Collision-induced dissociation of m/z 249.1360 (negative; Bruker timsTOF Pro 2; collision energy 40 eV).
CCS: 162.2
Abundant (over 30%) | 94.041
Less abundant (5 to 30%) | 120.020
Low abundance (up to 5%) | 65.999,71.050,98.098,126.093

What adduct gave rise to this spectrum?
[M-H]-
Proposed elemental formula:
C12H18N4O2
Assign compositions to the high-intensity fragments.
120.020 C5H2N3O-, 94.041 C4H4N3-
Determine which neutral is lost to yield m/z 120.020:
C7H15NO
Degrees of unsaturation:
6
Give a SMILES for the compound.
CC(C)C1CN(C(=O)Nc2ccnnc2)CCO1
